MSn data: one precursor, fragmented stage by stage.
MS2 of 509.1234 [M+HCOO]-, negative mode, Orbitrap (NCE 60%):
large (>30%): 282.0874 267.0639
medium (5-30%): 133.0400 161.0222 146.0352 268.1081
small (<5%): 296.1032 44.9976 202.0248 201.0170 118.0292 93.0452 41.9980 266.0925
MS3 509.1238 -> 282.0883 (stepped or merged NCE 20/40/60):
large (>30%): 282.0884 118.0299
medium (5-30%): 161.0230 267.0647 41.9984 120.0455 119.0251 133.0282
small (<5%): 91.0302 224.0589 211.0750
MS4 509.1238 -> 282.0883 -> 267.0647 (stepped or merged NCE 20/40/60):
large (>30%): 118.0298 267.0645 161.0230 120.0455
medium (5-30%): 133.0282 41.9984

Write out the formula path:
C25H22ClN4O6- -(C10H10ClNO3)-> C15H12N3O3- -(CH3)-> C14H9N3O3-
- Molecular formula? C24H21ClN4O4
- Identify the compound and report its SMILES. COc1ccc(Cn2c(=O)c3ncccc3n(CC(=O)NCc3ccccc3Cl)c2=O)cc1
